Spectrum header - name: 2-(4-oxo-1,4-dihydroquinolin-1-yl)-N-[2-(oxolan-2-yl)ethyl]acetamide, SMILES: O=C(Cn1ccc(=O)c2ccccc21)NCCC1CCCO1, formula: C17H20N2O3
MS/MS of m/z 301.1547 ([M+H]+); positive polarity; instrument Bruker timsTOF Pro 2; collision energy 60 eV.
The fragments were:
5-30% at m/z 77.0384 [C6H5+],79.0541 [C6H7+],81.0696 [C6H9+],91.0546,103.0548,104.0498,118.0656 [C8H8N+],132.0448,159.0673 [C10H9NO+].
above 30% of base peak at m/z 130.0656 [C9H8N+],146.0606 [C9H8NO+],158.0605 [C10H8NO+].
CCS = 173.8
